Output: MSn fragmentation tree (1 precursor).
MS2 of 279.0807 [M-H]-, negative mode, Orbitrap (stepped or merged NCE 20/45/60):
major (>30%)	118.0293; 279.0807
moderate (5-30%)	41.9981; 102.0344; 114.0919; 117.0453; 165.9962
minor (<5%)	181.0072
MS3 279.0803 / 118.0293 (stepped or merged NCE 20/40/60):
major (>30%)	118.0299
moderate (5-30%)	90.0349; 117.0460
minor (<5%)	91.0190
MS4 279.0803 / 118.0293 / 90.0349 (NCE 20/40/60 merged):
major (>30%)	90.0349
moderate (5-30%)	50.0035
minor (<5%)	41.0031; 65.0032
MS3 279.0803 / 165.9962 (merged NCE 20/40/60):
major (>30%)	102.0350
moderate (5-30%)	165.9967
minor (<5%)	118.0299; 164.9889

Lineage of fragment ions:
C13H15N2O3S-, minus C6H11NO gives C7H4NO2S-
Which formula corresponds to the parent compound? C13H16N2O3S
What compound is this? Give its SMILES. CC(C)CCC(=O)NS(=O)(=O)c1cccc(C#N)c1
